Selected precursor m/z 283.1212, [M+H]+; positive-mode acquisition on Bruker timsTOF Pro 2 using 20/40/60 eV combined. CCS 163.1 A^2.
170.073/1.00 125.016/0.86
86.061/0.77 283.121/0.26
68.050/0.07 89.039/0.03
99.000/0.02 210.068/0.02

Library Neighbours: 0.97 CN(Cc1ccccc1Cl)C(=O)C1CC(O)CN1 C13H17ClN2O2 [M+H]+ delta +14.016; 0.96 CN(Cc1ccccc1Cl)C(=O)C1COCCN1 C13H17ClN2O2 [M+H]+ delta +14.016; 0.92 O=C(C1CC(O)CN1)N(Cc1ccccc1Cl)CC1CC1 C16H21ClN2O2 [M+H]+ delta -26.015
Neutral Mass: 282.1135
Formula: C14H19ClN2O2
Groups: amide, alcohol, secondary amine, benzene ring, pyrrolidine, aryl chloride
Smiles: O=C(C1CC(O)CN1)N(CC)Cc1ccccc1Cl
Name: N-[(2-chlorophenyl)methyl]-N-ethyl-4-hydroxypyrrolidine-2-carboxamide
